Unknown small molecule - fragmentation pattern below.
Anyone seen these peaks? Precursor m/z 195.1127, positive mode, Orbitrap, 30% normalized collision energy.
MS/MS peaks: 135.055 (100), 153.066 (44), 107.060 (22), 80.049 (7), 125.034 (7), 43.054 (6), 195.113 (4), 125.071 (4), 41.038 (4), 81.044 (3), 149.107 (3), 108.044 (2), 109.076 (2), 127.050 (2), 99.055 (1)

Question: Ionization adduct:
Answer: [M+H]+
Question: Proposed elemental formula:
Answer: C10H14N2O2
Question: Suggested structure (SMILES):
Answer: CC(C)n1ncc(C(=O)O)c1C1CC1
Question: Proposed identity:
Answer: 5-cyclopropyl-1-(propan-2-yl)-1H-pyrazole-4-carboxylic acid
